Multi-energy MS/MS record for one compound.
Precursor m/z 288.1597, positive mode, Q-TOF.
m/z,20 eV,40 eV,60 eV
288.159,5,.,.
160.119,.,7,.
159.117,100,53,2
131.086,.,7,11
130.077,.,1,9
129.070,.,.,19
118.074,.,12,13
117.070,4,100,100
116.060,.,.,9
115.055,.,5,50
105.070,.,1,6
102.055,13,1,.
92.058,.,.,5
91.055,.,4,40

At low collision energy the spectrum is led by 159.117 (C12H15+); at high energy, 117.070 (C9H9+) takes over.
Adduct	[M+H]+
Fragments	159.117 C12H15+, 131.086 C10H11+, 129.070 C10H9+, 117.070 C9H9+, 115.055 C9H7+, 102.055 C4H8NO2+, 91.055 C7H7+
Formula	C17H21NO3
Smiles	C1(C(=O)NC2(C(=O)O)CC2)CCC(C)(C)c2ccccc21
